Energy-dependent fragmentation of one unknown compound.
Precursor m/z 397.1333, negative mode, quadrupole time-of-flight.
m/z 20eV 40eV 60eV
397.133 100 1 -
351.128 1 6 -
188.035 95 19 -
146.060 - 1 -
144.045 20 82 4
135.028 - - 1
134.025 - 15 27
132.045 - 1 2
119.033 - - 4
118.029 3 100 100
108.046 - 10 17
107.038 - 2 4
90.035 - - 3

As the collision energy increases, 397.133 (C22H22ClN2O3-) gives way to 118.029 (C7H4NO-) as the dominant ion.
Adduct: [M-H]-
Fragments: 188.035 C10H6NO3-; 144.045 C9H6NO-; 134.025 C7H4NO2-; 118.029 C7H4NO-; 108.046 C6H6NO-
Formula: C22H23ClN2O3
Smiles: CC1(c2cccc(Cl)c2)CCN(C(=O)CC2Oc3ccccc3NC2=O)CC1
